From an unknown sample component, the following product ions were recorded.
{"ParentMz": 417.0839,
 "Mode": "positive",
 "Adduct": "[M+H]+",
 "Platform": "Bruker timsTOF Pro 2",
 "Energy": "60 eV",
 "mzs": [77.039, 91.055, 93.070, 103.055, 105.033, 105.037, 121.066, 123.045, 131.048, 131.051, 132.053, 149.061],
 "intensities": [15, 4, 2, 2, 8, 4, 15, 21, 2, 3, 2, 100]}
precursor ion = C18H17ClF3N2O4+
formula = C18H16ClF3N2O4
rdbe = 10
smiles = CN(Cc1ccc2c(c1)OCCO2)C(=O)Cn1cc(C(F)(F)F)cc(Cl)c1=O
